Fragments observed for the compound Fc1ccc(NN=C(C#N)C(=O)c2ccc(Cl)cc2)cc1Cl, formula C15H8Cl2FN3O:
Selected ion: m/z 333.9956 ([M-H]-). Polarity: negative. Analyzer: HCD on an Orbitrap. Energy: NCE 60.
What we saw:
|| M/Z || RA ||
|| 41.9981 || 29 ||
|| 65.9981 || 33 ||
|| 106.0095 || 3 ||
|| 111.0004 || 54 ||
|| 113.0143 || 18 ||
|| 113.9983 || 14 ||
|| 133.0206 || 36 ||
|| 134.0046 || 26 ||
|| 144.0020 || 26 ||
|| 149.0036 || 41 ||
|| 154.9903 || 2 ||
|| 168.9974 || 37 ||
|| 169.9814 || 100 ||
|| 210.0352 || 2 ||
|| 226.0065 || 7 ||
|| 281.9892 || 14 ||
